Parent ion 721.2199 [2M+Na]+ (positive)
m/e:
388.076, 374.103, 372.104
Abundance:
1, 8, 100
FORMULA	C18H20FNO3S
PRECURSOR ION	C36H40F2N2NaO6S2+
INSTRUMENT	Bruker timsTOF Pro 2
COLLISION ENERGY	20 eV
CCS	258.6
